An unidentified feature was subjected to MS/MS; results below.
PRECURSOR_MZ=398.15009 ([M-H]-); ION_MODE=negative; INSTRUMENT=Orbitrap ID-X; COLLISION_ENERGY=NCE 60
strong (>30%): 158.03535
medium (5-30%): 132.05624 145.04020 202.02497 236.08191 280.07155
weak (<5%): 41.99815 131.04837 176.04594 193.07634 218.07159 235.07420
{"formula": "C24H21N3O3", "smiles": "O=C(O)c1ccc2c(c1)nc(NC(=O)c1ccccc1)n2CCCc1ccccc1"}
